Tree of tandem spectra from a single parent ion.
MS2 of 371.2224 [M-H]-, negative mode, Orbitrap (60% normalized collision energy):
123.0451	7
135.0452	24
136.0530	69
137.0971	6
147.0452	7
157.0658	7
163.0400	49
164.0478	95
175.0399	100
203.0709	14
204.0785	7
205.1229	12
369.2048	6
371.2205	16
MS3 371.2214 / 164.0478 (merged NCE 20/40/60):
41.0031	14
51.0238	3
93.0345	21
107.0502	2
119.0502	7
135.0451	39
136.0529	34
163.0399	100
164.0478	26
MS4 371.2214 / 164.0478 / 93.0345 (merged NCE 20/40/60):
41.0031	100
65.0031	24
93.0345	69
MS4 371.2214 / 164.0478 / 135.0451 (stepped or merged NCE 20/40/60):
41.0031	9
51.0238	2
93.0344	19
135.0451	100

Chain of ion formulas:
C23H31O4-, minus C14H23O gives C9H8O3-, minus C3H3O2 gives C6H5O-
C23H31O4-, minus C14H23O gives C9H8O3-, minus CHO gives C8H7O2-
Predicted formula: C23H32O4
Translate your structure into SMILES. CC(=CCc1c(O)cc(C)c(C=O)c1O)CCC1(C)C(C)CCC(=O)C1C
Compound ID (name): LL-Z1272.Episilon
